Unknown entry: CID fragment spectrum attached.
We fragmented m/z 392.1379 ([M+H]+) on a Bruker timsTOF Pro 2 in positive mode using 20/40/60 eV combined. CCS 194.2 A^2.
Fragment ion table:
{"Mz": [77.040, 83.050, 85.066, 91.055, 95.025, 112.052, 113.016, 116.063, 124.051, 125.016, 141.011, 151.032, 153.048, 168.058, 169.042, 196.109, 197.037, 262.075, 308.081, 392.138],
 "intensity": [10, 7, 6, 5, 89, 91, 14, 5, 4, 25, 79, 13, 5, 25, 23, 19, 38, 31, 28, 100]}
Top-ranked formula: C19H22ClN3O4
Candidate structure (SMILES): CCC(NC(=O)c1ccn(C2CCOCC2)n1)(C(=O)O)c1ccc(Cl)cc1
